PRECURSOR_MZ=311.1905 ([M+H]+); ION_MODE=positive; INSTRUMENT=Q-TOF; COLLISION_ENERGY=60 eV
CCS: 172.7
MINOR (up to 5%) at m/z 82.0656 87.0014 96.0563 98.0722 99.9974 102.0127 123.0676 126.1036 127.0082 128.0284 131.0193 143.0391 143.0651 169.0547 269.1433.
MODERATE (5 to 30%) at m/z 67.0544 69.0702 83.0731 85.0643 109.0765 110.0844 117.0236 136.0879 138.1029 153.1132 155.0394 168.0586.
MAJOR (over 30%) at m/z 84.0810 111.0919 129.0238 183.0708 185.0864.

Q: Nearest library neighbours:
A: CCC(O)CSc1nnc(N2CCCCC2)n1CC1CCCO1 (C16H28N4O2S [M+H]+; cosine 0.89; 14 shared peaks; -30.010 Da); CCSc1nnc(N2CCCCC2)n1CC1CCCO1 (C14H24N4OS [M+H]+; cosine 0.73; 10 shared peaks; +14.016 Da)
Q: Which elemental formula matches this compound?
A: C15H26N4OS
Q: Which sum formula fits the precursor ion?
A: C15H27N4OS+
Q: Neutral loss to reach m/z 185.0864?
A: C8H14O
Q: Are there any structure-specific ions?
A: 84.0810 = tetrahydropyridinium (piperidine type)
Q: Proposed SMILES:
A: CC(C)Sc1nnc(N2CCCCC2)n1CC1CCCO1
Q: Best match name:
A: 1-{4-[(oxolan-2-yl)methyl]-5-(propan-2-ylsulfanyl)-4H-1,2,4-triazol-3-yl}piperidine
